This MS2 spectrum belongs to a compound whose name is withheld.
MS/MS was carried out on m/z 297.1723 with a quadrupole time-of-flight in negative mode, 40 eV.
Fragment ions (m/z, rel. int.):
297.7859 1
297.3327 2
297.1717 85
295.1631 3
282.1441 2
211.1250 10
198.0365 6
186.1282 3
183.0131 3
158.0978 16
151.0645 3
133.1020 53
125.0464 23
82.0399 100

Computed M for [M-H]-: 297.1723 + 1.0073 = 298.1796
formula_candidates=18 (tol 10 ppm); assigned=C17H22N4O; error=+0.7 ppm; rdbe=9
Consistent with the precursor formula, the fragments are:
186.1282 C13H16N-, loss of C4H5N3O
158.0978 C11H12N-, loss of C6H9N3O
133.1020 C10H13-, loss of C7H8N4O
125.0464 C4H5N4O-, loss of C13H16
82.0399 C3H4N3-, loss of C14H17NO
Answer: C17H22N4O, Cc1n[nH]nc1C(=O)NC1CCCc2ccc(C(C)C)cc21
